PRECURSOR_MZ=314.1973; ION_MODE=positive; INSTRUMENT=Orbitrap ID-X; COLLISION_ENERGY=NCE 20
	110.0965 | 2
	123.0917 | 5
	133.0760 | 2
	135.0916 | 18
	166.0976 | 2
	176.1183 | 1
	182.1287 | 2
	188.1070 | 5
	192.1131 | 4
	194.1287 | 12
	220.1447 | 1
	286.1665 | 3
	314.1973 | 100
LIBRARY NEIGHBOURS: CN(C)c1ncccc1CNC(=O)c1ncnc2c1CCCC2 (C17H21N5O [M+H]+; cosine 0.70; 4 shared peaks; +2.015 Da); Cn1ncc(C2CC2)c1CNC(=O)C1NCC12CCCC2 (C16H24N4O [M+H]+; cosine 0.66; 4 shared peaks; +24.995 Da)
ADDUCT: [M+H]+
NEUTRAL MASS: 313.1903
FORMULA: C17H23N5O
PRECURSOR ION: C17H24N5O+
SMILES: CCOc1cc(N2CCCN(c3ccccn3)CC2)nc(C)n1
